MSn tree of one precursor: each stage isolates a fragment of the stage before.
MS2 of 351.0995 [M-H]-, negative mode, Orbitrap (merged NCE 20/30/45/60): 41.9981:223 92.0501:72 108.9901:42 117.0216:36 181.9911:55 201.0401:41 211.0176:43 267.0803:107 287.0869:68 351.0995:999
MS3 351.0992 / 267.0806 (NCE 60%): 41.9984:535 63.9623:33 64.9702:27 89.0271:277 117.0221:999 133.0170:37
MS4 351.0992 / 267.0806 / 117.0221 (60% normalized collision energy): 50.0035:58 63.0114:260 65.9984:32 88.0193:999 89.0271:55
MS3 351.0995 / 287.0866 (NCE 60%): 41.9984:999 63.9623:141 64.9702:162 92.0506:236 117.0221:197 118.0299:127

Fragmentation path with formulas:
C14H18F3N2O3S-, minus C2H3F3 gives C12H15N2O3S-, minus C5H12NO2S gives C7H3NO-
C14H18F3N2O3S-, minus C2H2F2 gives C12H16FN2O3S-
- Formula: C14H19F3N2O3S
- Candidate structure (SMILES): C(C)CCN(C)S(=O)(=O)c1ccc(NC(=O)CC(F)(F)F)cc1
